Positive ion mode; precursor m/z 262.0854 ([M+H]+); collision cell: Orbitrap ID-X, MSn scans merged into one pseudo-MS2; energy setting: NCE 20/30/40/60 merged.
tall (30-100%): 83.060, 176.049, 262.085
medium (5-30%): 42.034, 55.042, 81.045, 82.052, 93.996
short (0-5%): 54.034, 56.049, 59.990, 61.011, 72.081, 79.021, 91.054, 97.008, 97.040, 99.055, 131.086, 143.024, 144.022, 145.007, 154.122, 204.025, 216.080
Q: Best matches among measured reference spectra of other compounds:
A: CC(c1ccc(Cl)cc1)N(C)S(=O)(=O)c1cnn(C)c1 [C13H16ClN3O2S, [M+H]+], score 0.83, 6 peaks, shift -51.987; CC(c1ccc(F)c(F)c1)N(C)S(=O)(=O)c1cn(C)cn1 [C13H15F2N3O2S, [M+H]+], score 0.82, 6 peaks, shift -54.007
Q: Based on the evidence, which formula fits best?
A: C9H15N3O4S
Q: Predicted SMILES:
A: CN(C(C)(C)C(=O)O)S(=O)(=O)c1ccnn1C
